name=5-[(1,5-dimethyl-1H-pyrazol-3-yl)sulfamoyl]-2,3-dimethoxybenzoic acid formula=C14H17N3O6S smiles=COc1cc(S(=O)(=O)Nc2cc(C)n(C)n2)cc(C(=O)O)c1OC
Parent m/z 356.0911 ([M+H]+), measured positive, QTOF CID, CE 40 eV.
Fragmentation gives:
83.0607 = 0.06 (C4H7N2+), 110.0717 = 1.00 (C5H8N3+), 111.0794 = 0.98 (C7H11O+), 138.0666 = 0.25, 164.0472 = 0.48, 201.0884 = 0.04, 214.0678 = 0.06, 216.0781 = 0.14, 229.0171 = 0.10 (C9H9O5S+), 229.0849 = 0.06, 230.0932 = 0.13, 231.0764 = 0.06, 231.1008 = 0.10, 242.0562 = 0.05, 244.0725 = 0.16, 257.0798 = 0.11, 258.0873 = 0.10, 259.0954 = 0.07, 272.1036 = 0.06, 338.0815 = 0.34 (C14H16N3O5S+)
